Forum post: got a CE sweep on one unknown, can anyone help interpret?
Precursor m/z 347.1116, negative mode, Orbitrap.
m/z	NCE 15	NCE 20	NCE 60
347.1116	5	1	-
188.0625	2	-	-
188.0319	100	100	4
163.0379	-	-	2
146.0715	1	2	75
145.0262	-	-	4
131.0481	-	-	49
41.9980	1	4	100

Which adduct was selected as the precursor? [M-H]-. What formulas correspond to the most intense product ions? 146.0715 C8H8N3-, 131.0481 C7H5N3-, 41.9980 CNO-. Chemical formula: C17H15F3N4O. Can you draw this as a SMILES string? Cn1c(CCNC(=O)c2ccc(C(F)(F)F)cc2)nc2cccnc21. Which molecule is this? N-(2-{3-METHYL-3H-IMIDAZO[4,5-B]PYRIDIN-2-YL}ETHYL)-4-(TRIFLUOROMETHYL)BENZAMIDE.
